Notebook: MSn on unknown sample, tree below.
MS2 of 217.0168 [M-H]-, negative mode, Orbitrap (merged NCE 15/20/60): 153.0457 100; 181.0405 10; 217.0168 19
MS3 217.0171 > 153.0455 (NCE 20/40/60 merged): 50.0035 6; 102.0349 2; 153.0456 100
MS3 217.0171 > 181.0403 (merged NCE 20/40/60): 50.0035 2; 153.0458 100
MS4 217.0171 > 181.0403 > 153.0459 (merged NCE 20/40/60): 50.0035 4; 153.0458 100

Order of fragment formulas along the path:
C11H6ClN2O- -(CHClO)-> C10H5N2-
C11H6ClN2O- -(ClH)-> C11H5N2O- -(CO)-> C10H5N2-
Q: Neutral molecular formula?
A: C11H7ClN2O
Q: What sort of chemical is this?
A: Indoles and derivatives / Indoles
Q: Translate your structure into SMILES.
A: Clc1ncoc1-c1c[nH]c2ccccc12
Q: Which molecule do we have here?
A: Streptochlorin
Q: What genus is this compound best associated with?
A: Actinoalloteichus
